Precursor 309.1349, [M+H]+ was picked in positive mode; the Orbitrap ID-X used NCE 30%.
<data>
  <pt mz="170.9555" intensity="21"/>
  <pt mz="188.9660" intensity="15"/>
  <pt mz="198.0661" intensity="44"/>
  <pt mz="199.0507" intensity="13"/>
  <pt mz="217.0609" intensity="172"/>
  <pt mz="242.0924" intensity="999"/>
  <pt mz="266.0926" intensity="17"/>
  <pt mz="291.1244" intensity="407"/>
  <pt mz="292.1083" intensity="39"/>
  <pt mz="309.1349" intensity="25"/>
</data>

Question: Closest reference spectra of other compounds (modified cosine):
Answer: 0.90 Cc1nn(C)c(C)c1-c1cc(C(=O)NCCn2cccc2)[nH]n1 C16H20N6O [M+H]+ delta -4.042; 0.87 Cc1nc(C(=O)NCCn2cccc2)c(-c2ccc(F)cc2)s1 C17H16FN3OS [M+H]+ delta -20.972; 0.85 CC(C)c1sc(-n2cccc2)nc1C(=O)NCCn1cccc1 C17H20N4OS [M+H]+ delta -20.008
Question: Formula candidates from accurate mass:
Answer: C10H21F4N2O2P (-0.2 ppm), C8H18FN8O2P (+0.6 ppm), C17H16N4O2 (+1.0 ppm), C15H21N2O3P (-4.4 ppm), C16H21ClN2O2 (-5.0 ppm); 18 CHNOPSFCl formulas within 5 ppm
Question: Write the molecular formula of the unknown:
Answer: C17H16N4O2
Question: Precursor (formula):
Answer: C17H17N4O2+
Question: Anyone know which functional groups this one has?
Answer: amide, benzene ring, pyrazole
Question: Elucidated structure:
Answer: O=C(NCCn1cccc1)c1[nH]nc2c1COc1ccccc1-2
